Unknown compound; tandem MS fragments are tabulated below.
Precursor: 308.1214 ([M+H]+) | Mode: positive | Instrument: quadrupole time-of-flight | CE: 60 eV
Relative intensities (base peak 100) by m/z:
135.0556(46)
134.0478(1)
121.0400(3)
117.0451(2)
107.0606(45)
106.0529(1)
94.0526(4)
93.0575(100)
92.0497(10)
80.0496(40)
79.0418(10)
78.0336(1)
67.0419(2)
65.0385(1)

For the [M+H]+ case the neutral comes to 308.1214 - 1.0073 = 307.1141 Da.
Taking C15H15F2N3O2 from the 36 candidates at 10 ppm (+2.9 ppm error, RDBE 9).
Going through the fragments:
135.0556 C7H7N2O+, loss of C8H9F2NO
107.0606 C6H7N2+, loss of C9H9F2NO2
93.0575 C6H7N+, loss of C9H9F2N2O2
92.0497 C6H6N+, loss of C9H10F2N2O2
80.0496 C5H6N+, loss of C10H10F2N2O2
79.0418 C5H5N+, loss of C10H11F2N2O2
Everything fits 3-[2-(3,4-difluorophenoxy)ethyl]-1-[(pyridin-4-yl)methyl]urea, C15H15F2N3O2, SMILES C(CNC(=O)NCc1ccncc1)Oc1ccc(F)c(F)c1.
